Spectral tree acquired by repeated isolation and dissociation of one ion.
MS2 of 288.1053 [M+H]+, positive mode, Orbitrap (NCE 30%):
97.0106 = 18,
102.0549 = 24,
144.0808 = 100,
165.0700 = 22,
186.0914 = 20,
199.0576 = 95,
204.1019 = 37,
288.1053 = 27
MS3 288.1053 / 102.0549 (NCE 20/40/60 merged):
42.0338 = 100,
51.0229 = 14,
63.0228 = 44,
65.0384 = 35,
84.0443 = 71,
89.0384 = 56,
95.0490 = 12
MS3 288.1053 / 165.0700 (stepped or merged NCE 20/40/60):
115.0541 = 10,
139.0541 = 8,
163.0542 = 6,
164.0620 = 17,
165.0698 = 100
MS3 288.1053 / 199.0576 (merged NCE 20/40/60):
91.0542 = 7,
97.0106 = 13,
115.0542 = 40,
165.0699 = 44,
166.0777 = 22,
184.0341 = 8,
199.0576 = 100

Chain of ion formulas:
C16H18NO2S+, minus C12H10S gives C4H8NO2+
C16H18NO2S+, minus C3H7NO2 gives C13H11S+
FORMULA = C16H17NO2S
SMILES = C(CC(=O)O)N1CCc2ccccc2C1c1cccs1
